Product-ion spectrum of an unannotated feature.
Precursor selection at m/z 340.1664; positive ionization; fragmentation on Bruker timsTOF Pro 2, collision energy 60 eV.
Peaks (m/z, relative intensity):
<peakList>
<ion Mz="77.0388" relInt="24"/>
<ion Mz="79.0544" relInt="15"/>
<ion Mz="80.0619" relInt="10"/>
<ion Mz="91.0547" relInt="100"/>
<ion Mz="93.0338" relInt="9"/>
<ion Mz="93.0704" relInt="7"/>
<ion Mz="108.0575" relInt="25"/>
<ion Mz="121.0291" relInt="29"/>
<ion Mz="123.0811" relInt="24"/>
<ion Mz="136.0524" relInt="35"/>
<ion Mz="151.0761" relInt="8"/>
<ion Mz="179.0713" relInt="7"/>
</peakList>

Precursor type [M+H]+; M(neutral) = 340.1664 - 1.0073 = 339.1591 Da.
Note: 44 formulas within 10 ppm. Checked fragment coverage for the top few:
C12H21N9OS +0.4 ppm, 100%
C16H22FN3O4 -0.9 ppm, 100%
C19H21N3O3 +2.5 ppm, 100%
Candidate C19H21N3O3 preferred (+2.5 ppm, RDBE 11); candidates such as C12H21N9OS achieve the same coverage only with more heteroatom kinds.
Assigned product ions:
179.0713 C10H11O3+, loss of C9H11N3
151.0761 C9H11O2+, loss of C10H11N3O
123.0811 C8H11O+, loss of C11H11N3O2
91.0547 C7H7+, loss of C12H15N3O3
77.0388 C6H5+, loss of C13H17N3O3; phenyl
Compound: COc1cc(C(=O)N(CCC#N)Cc2ccccn2)cc(OC)c1C; Formula: C19H21N3O3
